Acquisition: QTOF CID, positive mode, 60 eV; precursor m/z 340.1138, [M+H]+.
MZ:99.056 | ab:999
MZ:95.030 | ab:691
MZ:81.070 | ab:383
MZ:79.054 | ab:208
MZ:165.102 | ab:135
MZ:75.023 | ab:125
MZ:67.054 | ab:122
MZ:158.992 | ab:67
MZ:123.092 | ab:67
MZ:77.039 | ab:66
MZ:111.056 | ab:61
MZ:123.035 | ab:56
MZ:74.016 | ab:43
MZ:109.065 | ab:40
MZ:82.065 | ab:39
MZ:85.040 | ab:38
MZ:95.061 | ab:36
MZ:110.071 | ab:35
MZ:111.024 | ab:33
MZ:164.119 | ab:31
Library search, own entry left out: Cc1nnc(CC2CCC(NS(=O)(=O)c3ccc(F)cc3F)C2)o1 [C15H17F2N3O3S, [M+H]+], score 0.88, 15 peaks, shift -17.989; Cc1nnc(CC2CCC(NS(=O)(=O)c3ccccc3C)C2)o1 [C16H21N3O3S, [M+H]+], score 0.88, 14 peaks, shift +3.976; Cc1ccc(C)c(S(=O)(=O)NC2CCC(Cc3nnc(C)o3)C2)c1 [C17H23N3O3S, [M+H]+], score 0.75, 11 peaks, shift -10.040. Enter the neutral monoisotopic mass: 339.1053. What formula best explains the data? C15H18FN3O3S. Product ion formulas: 165.102 C9H13N2O+, 158.992 C6H4FO2S+, 99.056 C4H7N2O+, 95.030 C6H4F+, 81.070 C6H9+, 79.054 C6H7+, 75.023 C6H3+, 67.054 C5H7+. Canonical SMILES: Cc1nnc(CC2CCC(NS(=O)(=O)c3ccccc3F)C2)o1.
